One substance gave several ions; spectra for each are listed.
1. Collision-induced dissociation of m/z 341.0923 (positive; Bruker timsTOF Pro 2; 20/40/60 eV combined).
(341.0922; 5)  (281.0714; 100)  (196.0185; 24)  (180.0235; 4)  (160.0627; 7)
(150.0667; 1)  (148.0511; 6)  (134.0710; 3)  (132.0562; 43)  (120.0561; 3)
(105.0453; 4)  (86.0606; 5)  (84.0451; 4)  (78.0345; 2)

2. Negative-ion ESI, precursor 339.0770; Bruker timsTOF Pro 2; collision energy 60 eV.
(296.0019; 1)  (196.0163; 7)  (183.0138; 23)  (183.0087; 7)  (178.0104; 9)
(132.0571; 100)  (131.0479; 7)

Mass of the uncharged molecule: 340.0850 from 341.0923 as [M+H]+, 340.0843 from 339.0770 as [M-H]-.
1. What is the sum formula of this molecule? C13H16N4O5S
2. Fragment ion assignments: from the [M-H]- precursor, 132.0571 C7H6N3-
3. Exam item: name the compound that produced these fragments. 2-[4-({1-methyl-1H-pyrazolo[3,4-b]pyridin-5-yl}sulfonyl)morpholin-3-yl]acetic acid
4. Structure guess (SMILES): OC(=O)CC1COCCN1S(=O)(=O)c1cnc2c(cnn2C)c1
